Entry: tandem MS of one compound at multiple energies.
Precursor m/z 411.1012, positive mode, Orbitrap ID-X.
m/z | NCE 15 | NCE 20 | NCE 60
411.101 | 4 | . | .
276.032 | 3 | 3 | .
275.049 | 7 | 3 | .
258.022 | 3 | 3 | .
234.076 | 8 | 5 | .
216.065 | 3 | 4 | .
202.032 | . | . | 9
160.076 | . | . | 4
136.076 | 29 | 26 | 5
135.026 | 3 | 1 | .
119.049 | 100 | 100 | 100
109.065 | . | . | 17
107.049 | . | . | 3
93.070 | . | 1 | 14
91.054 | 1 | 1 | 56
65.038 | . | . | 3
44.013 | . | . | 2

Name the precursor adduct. [M+H]+. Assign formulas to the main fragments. 136.076 C8H10NO+, 119.049 C8H7O+, 109.065 C7H9O+, 93.070 C7H9+, 91.054 C7H7+. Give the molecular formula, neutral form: C21H18N2O5S. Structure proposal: COc1ccc(-c2ccc(C(=O)O)o2)c(NC(=S)NC(=O)c2ccccc2C)c1.
